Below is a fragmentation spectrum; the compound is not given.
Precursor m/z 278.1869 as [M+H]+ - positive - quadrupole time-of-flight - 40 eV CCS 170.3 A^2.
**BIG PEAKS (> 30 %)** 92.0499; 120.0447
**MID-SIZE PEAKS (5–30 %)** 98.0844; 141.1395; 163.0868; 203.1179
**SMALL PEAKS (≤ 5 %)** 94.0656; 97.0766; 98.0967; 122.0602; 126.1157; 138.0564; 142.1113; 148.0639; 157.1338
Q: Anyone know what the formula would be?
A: C15H23N3O2
Q: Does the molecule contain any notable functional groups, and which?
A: amide; alcohol; tertiary amine; pyridine; piperazine
Q: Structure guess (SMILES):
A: Cc1cncc(C(=O)N2CCN(CC(C)O)CC2C)c1
